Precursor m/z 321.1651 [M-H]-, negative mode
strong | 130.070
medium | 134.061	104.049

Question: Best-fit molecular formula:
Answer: C17H26N2O2S
Question: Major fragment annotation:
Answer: 134.061 C8H8NO-; 130.070 C6H12NS-; 104.049 C7H6N-
Question: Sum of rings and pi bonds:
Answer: 6
Question: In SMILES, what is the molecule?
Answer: CC1(CNC(=O)NC(CCCO)c2ccccc2)CCCS1
Question: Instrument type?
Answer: Bruker timsTOF Pro 2
Question: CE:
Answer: 40 eV
Question: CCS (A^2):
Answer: 181.7
